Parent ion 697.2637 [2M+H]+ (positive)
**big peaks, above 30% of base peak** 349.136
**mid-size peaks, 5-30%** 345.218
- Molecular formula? C18H18F2N2O3
- Fragment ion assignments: 349.136 C18H19F2N2O3+
- Instrument: Bruker timsTOF Pro 2
- Collision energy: 20 eV
- CCS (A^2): 273.7
